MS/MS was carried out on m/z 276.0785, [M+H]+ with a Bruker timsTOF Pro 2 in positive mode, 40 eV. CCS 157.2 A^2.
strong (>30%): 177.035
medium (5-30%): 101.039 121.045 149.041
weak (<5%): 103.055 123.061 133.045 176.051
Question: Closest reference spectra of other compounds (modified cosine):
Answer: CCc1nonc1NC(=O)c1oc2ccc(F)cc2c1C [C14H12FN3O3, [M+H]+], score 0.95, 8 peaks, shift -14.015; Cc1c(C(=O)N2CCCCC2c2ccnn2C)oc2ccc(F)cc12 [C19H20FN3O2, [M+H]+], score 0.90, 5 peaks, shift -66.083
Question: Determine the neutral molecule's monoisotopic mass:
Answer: 275.0706
Question: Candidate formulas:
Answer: C15H14ClNO2 (-0.3 ppm), C10H11F2N3O4 (-2.0 ppm), C13H10FN3O3 (+2.2 ppm), C12H15ClFNO3 (-4.5 ppm), C11H7F2N7 (-6.8 ppm); 37 CHNOPSFCl formulas within 10 ppm
Question: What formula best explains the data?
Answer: C13H10FN3O3
Question: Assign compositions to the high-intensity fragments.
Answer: 177.035 C10H6FO2+, 121.045 C8H6F+, 101.039 C8H5+
Question: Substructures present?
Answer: amide, benzene ring, furan, aryl fluoride
Question: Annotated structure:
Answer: Cc1nonc1NC(=O)c1oc2ccc(F)cc2c1C
Question: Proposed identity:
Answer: 5-fluoro-3-methyl-N-(4-methyl-1,2,5-oxadiazol-3-yl)-1-benzofuran-2-carboxamide
